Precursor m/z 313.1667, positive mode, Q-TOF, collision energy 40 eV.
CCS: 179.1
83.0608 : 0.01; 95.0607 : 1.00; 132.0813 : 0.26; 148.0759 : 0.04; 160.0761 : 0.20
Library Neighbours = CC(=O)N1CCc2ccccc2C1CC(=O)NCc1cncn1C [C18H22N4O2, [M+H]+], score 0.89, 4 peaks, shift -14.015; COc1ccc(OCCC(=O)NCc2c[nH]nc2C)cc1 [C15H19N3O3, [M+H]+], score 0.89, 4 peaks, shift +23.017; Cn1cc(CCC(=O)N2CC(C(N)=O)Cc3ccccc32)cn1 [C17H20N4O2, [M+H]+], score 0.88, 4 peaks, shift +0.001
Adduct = [M+H]+
Neutral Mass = 312.1586
Formula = C17H20N4O2
Smiles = Cn1cc(CNC(=O)CCN2C(=O)CCc3ccccc32)cn1
Name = N-[(1-methyl-1H-pyrazol-4-yl)methyl]-3-(2-oxo-1,2,3,4-tetrahydroquinolin-1-yl)propanamide
